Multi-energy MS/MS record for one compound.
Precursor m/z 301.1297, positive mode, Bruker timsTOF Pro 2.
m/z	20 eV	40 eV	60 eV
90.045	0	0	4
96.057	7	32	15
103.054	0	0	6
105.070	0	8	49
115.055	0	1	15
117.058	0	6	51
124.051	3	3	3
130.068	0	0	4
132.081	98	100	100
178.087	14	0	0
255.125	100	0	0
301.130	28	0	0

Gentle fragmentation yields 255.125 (C14H15N4O+) as the main ion, while stronger fragmentation makes 132.081 (C9H10N+) the main ion.
Precursor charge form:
[M+H]+
Which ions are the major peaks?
255.125 C14H15N4O+; 178.087 C10H12NO2+; 132.081 C9H10N+; 117.058 C8H7N+; 115.055 C9H7+; 105.070 C8H9+; 96.057 C4H6N3+
So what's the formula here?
C15H16N4O3
SMILES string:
Cc1n[nH]c(CC(=O)N2CCc3ccccc3C2C(=O)O)n1
What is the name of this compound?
2-[2-(3-methyl-1H-1,2,4-triazol-5-yl)acetyl]-1,2,3,4-tetrahydroisoquinoline-1-carboxylic acid
